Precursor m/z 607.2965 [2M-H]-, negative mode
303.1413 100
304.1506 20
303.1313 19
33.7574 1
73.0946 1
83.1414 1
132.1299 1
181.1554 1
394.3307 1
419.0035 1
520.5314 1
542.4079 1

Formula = C13H19F3N4O
Groups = amide; secondary amine; pyrazole; trifluoromethyl
Smiles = O=C(NCCNC1CCCC(C(F)(F)F)C1)c1ccn[nH]1
Instrument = Bruker timsTOF Pro 2
Collision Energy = 40 eV
Ccs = 242.6
